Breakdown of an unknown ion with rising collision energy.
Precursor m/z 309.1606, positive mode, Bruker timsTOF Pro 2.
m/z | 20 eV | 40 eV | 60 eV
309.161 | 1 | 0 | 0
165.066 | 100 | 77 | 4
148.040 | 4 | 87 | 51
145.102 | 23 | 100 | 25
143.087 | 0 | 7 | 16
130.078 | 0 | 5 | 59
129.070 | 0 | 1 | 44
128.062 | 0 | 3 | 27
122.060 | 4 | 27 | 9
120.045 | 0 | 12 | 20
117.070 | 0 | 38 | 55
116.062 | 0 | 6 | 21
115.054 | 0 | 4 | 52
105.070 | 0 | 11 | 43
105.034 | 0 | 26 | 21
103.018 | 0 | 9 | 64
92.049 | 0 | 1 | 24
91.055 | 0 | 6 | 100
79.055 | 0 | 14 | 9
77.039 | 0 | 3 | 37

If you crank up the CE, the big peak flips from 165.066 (C8H9N2O2+) to 91.055 (C7H7+).
1. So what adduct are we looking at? [M+H]+
2. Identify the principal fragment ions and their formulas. 165.066 C8H9N2O2+, 148.040 C8H6NO2+, 145.102 C11H13+, 143.087 C11H11+, 130.078 C10H10+, 129.070 C10H9+, 128.062 C10H8+, 122.060 C7H8NO+
3. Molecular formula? C19H20N2O2
4. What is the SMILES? CC1(NC(=O)c2ccc(C(N)=O)cc2)CCc2ccccc2C1
